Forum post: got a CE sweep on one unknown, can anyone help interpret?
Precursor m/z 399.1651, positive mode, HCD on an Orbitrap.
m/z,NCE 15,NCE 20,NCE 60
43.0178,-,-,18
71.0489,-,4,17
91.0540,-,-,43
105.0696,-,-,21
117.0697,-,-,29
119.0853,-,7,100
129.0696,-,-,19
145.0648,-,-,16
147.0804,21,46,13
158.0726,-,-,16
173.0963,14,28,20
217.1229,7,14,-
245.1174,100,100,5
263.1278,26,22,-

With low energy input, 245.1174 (C15H17O3+) is the prominent product ion; with high energy input, 119.0853 (C9H11+) is.
ADDUCT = [M+H]+
FRAGMENTS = 263.1278 C15H19O4+, 245.1174 C15H17O3+, 217.1229 C14H17O2+, 173.0963 C12H13O+, 158.0726 C11H10O+, 147.0804 C10H11O+, 145.0648 C10H9O+, 129.0696 C10H9+
FORMULA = C19H26O9
SMILES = C=C(COC(=O)C(O)C(O)CO)C12OC1C1(C)C(=CC2=O)C(O)C(O)CC1C
